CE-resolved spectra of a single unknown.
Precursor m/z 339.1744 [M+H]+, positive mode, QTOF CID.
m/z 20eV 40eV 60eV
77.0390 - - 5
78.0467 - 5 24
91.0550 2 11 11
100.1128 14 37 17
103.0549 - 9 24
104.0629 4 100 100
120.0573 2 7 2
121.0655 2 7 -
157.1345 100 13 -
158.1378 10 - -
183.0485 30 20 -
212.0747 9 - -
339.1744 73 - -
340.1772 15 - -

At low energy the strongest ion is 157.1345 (C8H17N2O+), but at high energy 104.0629 (C8H8+) outgrows it.
Determine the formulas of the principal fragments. 183.0485 C9H11O2S+; 157.1345 C8H17N2O+; 104.0629 C8H8+; 103.0549 C8H7+; 100.1128 C6H14N+; 91.0550 C7H7+; 78.0467 C6H6+. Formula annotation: C17H26N2O3S. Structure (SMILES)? CC1CCCN(C(=O)CNC(CS(C)(=O)=O)c2ccccc2)C1.
